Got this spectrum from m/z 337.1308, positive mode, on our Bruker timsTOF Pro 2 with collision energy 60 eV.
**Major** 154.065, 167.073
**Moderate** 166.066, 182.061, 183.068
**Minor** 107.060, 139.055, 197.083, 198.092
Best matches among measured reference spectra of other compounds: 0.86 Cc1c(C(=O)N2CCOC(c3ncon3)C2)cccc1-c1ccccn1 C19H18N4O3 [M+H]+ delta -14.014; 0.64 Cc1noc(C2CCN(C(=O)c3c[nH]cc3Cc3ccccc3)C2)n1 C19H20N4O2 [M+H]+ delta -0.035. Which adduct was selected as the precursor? [M+H]+. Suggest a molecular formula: C18H16N4O3. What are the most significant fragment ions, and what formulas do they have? 183.068 C10H7N4+, 182.061 C12H8NO+, 167.073 C12H9N+, 166.066 C12H8N+, 154.065 C11H8N+. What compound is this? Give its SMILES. COc1ccccc1C(NC(=O)c1ccc(=O)[nH]n1)c1ccccn1. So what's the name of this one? N-[(2-methoxyphenyl)(pyridin-2-yl)methyl]-6-oxo-1,6-dihydropyridazine-3-carboxamide.
